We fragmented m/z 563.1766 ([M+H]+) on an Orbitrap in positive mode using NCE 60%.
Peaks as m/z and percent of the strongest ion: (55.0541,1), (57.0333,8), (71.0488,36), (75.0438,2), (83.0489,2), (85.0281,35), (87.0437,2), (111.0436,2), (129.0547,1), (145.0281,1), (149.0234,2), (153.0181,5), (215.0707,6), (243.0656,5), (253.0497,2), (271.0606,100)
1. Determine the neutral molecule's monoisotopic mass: 562.1686
2. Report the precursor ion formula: C27H31O13+
3. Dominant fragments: 271.0606 C15H11O5+, 243.0656 C14H11O4+, 153.0181 C7H5O4+, 85.0281 C4H5O2+, 71.0488 C4H7O+, 57.0333 C3H5O+
4. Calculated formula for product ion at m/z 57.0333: C3H5O+
5. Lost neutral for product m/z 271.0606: C12H20O8
6. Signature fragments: 153.0181 = flavonoid A-ring RDA ion (1,3A+)
7. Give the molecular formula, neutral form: C27H30O13
8. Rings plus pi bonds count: 13
9. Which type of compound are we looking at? Isoflavonoids / Isoflavonoid O-glycosides
10. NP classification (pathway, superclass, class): Shikimates and Phenylpropanoids / Isoflavonoids
11. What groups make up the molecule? phenol; alcohol; glycoside; benzene ring
12. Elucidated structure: CC1OC(Oc2ccc(-c3coc4cc(OC5OC(C)C(O)C(O)C5O)cc(O)c4c3=O)cc2)C(O)C(O)C1O
